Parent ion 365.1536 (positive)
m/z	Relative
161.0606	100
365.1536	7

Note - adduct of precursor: [M+H]+. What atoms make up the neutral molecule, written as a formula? C18H24N2O4S. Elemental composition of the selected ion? C18H25N2O4S+. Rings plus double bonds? 8. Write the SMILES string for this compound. COc1ccc2oc(CN3CCCN(S(=O)(=O)C4CC4)CC3)cc2c1. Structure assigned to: 1-(cyclopropanesulfonyl)-4-[(5-methoxy-1-benzofuran-2-yl)methyl]-1,4-diazepane. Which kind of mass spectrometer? Bruker timsTOF Pro 2. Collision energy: 20 eV. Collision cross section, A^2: 186.3.
